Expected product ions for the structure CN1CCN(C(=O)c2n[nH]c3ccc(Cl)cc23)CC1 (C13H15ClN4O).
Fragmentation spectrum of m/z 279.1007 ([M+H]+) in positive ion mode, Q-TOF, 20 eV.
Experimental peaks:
mz,intensity,formula
101.1078,86,C5H13N2+
179.0013,339,C8H4ClN2O+
222.0436,138,C10H9ClN3O+
236.0592,999,C11H11ClN3O+
248.0595,52,C12H11ClN3O+
279.1016,985,C13H16ClN4O+
Collision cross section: 170.6
